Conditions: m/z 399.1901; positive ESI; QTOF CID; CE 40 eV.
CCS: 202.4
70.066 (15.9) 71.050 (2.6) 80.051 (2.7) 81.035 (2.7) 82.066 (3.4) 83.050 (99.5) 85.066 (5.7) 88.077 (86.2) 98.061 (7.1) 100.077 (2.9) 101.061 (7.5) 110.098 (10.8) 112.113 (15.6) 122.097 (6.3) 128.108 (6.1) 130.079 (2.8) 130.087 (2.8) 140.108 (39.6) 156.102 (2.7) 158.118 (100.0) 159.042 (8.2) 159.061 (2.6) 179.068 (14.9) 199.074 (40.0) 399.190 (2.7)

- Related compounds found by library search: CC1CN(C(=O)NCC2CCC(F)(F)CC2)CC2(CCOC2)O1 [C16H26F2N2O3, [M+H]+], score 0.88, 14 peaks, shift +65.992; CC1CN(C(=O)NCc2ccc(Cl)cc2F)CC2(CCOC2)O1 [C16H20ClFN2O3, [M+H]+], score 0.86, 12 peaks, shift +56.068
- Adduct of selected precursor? [M+H]+
- Molecular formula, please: C20H25F3N2O3
- Which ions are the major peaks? 199.074 C11H10F3+; 158.118 C8H16NO2+; 140.108 C8H14NO+; 112.113 C7H14N+; 110.098 C7H12N+; 88.077 C4H10NO+; 83.050 C5H7O+; 70.066 C4H8N+
- Putative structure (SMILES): CC1CN(C(=O)NC2CC(c3cccc(C(F)(F)F)c3)C2)CC2(CCOC2)O1
